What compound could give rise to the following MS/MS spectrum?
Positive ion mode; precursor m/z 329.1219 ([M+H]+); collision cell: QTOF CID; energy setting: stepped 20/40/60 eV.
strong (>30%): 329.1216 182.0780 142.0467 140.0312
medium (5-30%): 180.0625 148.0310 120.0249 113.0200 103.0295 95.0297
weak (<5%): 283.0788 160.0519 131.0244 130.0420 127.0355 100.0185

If [M+H]+ is correct, the neutral compound is 329.1219 - 1.0073 = 328.1146 Da.
Elemental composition C17H14F2N4O (+3.2 ppm, RDBE 12), picked from 59 formulas within 10 ppm.
Assign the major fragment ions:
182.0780 C10H10F2N+, loss of C7H5N3O
180.0625 C10H8F2N+, loss of C7H7N3O
142.0467 C7H6F2N+, loss of C10H9N3O
140.0312 C7H4F2N+, loss of C10H11N3O
120.0249 C7H3FN+, loss of C10H12FN3O
103.0295 C6H3N2+, loss of C11H12F2N2O
95.0297 C6H4F+, loss of C11H11FN4O
Formula C17H14F2N4O - structure N#Cc1ccc(C(=O)NC2CCN(c3c(F)cccc3F)C2)nc1.
